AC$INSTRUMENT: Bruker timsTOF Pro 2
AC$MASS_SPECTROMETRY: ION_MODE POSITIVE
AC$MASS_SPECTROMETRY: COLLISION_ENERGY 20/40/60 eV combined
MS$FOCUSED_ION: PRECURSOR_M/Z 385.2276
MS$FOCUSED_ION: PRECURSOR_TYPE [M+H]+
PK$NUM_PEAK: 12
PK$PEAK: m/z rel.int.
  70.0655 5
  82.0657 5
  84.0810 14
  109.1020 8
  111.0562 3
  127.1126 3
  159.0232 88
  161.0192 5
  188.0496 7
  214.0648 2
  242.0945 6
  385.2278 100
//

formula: C18H32N4O3S
smiles: Cc1n[nH]c(C)c1S(=O)(=O)N1CCC(NCC2CCOC2C(C)C)CC1
